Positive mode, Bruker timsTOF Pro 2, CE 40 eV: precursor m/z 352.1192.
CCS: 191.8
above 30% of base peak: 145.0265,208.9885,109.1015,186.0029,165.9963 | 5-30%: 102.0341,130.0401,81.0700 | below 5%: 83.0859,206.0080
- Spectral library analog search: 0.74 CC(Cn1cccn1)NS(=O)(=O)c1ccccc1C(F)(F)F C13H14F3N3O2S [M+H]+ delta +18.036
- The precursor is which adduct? [M+H]+
- Formulas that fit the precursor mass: C15H20F3NO3S (+0.9 ppm), C12H25Cl2F2N3S (+1.4 ppm), C12H20Cl2FN7 (-6.3 ppm), C10H18ClF4N5O2 (+9.7 ppm); 83 CHNOPSFCl formulas within 10 ppm
- Formula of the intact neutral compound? C15H20F3NO3S
- Which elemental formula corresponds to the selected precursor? C15H21F3NO3S+
- What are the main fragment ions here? 208.9885 C7H4F3O2S+; 145.0265 C7H4F3+; 109.1015 C8H13+
- Connectivity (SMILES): C1CCC(CO)C(NS(=O)(=O)c2ccccc2C(F)(F)F)CC1
